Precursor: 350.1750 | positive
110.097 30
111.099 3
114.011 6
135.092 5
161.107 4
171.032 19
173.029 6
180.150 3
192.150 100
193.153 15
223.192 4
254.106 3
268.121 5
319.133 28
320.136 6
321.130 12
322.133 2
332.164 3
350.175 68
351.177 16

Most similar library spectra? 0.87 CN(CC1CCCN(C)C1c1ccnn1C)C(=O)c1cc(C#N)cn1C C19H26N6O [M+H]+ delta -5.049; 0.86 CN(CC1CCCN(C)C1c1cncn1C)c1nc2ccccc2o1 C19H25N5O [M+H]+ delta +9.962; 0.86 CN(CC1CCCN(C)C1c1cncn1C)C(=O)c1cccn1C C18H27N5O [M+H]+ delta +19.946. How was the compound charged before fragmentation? [M+H]+. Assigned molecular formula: C17H24ClN5O. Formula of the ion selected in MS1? C17H25ClN5O+. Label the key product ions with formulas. 319.133 C16H20ClN4O+; 192.150 C11H18N3+; 110.097 C7H12N+. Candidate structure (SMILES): CN(CC1CCCN(C)C1c1ccnn1C)C(=O)c1cc(Cl)c[nH]1. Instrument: Bruker timsTOF Pro 2. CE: 20 eV. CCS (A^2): 185.2.
